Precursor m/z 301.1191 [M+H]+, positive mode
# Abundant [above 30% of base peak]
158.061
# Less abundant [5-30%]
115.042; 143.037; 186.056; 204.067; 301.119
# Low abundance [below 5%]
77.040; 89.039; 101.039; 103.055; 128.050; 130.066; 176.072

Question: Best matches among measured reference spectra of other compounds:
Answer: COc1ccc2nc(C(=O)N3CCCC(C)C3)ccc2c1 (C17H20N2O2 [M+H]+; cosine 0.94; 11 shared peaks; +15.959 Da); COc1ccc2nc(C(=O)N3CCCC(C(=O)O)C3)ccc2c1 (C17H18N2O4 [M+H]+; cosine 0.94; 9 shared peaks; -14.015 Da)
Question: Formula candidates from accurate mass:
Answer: C8H18ClFN6O3 (+1.8 ppm), C16H16N2O4 (+2.7 ppm), C10H18F2N2O6 (-4.9 ppm), C17H17FN2S (+7.2 ppm); 41 CHNOPSFCl formulas within 10 ppm
Question: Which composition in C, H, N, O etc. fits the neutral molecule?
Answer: C16H16N2O4
Question: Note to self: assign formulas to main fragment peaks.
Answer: 186.056 C11H8NO2+; 158.061 C10H8NO+; 143.037 C9H5NO+
Question: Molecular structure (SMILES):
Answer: COc1ccc2nc(C(=O)N(CC(=O)O)C3CC3)ccc2c1
Question: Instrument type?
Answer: Bruker timsTOF Pro 2
Question: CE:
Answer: stepped 20/40/60 eV
Question: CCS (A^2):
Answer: 166.1
